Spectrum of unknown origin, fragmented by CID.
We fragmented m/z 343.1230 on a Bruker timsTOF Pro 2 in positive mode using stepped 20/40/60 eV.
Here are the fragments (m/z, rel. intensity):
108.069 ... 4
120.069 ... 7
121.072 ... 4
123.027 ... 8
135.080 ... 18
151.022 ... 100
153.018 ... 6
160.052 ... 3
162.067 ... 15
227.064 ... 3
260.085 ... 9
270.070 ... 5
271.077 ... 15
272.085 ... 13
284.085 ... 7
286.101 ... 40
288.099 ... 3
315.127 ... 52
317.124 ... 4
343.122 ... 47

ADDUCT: [M+H]+
NEUTRAL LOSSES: CO (carbon monoxide) to 315.127
FORMULA: C17H18N4O2S
SMILES: CSc1ccccc1C(=O)Nc1ccc(N2CCNC(=O)C2)nc1
